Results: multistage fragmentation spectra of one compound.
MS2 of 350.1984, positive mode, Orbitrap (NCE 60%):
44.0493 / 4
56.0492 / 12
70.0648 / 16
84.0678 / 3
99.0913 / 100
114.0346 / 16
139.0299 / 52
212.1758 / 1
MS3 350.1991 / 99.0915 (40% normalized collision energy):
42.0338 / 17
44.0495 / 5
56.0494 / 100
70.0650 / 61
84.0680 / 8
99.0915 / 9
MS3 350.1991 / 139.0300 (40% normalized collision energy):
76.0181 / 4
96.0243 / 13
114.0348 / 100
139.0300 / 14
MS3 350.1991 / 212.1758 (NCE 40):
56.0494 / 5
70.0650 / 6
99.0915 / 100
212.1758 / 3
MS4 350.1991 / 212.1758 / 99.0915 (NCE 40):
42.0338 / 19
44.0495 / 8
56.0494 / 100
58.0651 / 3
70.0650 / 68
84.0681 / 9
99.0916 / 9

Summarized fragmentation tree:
C17H25FN5O2+, minus C12H14FN3O2 gives C5H11N2+
C17H25FN5O2+, minus C11H21N3O gives C6H4FN2O+
C17H25FN5O2+, minus C6H3FN2O gives C11H22N3O+, minus C6H11NO gives C5H11N2+
Q: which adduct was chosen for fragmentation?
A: [M+H]+
Q: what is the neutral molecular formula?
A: C17H24FN5O2
Q: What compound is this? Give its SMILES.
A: O=C(CN1CCN(C(=O)Nc2ccc(F)cn2)CC1)N1CCCCC1
